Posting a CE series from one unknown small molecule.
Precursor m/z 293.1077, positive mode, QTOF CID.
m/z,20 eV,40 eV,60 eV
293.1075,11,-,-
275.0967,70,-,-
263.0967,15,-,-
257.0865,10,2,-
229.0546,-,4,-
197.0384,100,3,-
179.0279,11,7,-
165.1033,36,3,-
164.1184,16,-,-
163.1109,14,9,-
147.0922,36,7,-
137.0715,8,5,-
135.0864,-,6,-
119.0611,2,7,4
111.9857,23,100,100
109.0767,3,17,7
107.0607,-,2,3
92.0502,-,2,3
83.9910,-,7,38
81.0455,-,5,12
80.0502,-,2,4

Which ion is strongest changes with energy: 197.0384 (C8H9N2O2S+) at the low end, 111.9857 (C4H2NOS+) at the high end.
What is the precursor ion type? [M+H]+
Peak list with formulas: 275.0967 C13H15N4OS+; 263.0967 C12H15N4OS+; 257.0865 C13H13N4S+; 197.0384 C8H9N2O2S+; 179.0279 C8H7N2OS+; 165.1033 C9H13N2O+; 164.1184 C9H14N3+; 147.0922 C9H11N2+
Top-ranked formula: C13H16N4O2S
Which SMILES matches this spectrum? CCn1cc(C2OCCC2NC(=O)c2cscn2)cn1
